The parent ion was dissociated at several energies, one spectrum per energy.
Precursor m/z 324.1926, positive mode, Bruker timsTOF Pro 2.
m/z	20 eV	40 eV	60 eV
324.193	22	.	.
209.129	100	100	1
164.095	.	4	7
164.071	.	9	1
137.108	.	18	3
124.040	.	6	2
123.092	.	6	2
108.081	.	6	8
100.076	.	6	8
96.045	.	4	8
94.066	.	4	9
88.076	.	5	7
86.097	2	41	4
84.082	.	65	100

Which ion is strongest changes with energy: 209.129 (C11H17N2O2+) at the low end, 84.082 (C5H10N+) at the high end.
1. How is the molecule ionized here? [M+H]+
2. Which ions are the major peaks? 209.129 C11H17N2O2+; 137.108 C8H13N2+; 86.097 C5H12N+; 84.082 C5H10N+
3. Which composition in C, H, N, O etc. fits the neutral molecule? C16H25N3O4
4. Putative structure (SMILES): CC(C)C(NCc1noc2c1COCC2)C(=O)N1CCOCC1
